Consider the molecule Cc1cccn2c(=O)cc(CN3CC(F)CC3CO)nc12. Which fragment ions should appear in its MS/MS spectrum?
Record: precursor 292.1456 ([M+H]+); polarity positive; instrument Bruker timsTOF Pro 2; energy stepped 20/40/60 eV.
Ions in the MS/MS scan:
FAINT (0-5%): 274.135 184.078 147.091 133.078 118.064
MODERATE (5-30%): 119.061 92.050 132.083 161.072
INTENSE (30-100%): 173.071 292.147 145.077
